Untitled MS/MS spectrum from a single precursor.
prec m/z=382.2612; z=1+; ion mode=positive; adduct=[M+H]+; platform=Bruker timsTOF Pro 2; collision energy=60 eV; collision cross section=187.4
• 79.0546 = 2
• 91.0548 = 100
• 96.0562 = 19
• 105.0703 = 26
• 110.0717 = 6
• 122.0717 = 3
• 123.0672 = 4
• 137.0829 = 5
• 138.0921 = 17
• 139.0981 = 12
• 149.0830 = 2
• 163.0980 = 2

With [M+H]+ as the ion type, we get M = 382.2612 - 1.0073 = 381.2539.
Mass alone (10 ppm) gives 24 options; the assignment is C22H31N5O, error +2.8 ppm, RDBE 10.
Identify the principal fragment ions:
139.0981 C6H11N4+, loss of C16H21NO
138.0921 C8H12NO+, loss of C14H20N4
105.0703 C8H9+, loss of C14H23N5O
96.0562 C4H6N3+, loss of C18H26N2O
91.0548 C7H7+, loss of C15H25N5O; benzyl/tropylium
Likely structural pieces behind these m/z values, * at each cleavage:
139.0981 *N(C)Cc1nccc(N)n1
105.0703 *C(*)Cc1ccccc1
96.0562 *c1nccc(N)n1
91.0548 *Cc1ccccc1
Answer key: 1-(3-{[(4-aminopyrimidin-2-yl)methyl](methyl)amino}pyrrolidin-1-yl)-2-benzyl-3-methylbutan-1-one (C22H31N5O); SMILES CC(C)C(Cc1ccccc1)C(=O)N1CCC(N(C)Cc2nccc(N)n2)C1
